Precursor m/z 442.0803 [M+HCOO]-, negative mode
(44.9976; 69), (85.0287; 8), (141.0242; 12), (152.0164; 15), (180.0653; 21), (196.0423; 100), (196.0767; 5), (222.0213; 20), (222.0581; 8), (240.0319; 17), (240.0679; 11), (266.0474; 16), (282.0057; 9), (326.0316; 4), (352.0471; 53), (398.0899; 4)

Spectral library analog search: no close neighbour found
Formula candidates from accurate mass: C14H16F4N3O4P (+1.6 ppm), C17H19NO8S (-2.6 ppm), C12H23Cl2F2N3O3S (+4.0 ppm); 89 CHNOPSFCl formulas within 5 ppm
Suggest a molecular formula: C17H19NO8S
Structure, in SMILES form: Cc1oc(=O)oc1COC(=O)C1=C(C2CCCO2)SC2C(C(C)O)C(=O)N12
MS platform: Orbitrap ID-X
Energy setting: NCE 20
